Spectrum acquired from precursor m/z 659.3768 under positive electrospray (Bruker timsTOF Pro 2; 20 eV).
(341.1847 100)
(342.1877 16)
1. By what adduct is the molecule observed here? [2M+Na]+
2. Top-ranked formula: C18H26N2O3
